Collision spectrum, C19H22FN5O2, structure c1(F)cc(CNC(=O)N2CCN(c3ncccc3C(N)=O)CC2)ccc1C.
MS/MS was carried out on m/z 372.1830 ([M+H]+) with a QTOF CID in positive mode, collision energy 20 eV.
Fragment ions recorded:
intense: 190.098; 207.125. moderate: 233.104 [C11H13N4O2+]; 372.183 [C19H23FN5O2+]. faint: 216.078 [C11H10N3O2+].
